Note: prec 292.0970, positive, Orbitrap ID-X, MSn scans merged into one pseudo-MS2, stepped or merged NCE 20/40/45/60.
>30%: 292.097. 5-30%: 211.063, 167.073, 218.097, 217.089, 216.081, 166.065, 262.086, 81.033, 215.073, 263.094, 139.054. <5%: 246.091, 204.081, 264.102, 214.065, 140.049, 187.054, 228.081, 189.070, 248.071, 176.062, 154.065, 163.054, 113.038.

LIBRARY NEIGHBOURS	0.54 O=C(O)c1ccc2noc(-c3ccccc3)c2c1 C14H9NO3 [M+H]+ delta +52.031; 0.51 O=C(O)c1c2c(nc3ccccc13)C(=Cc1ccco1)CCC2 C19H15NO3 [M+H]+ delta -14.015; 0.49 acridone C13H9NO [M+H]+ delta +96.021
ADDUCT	[M+H]+
FORMULA	C18H13NO3
FRAGMENTS	218.097 C16H12N+; 211.063 C13H9NO2+; 167.073 C12H9N+
SMILES	O=C(O)c1c2c(nc3ccccc13)C(=Cc1ccco1)CC2
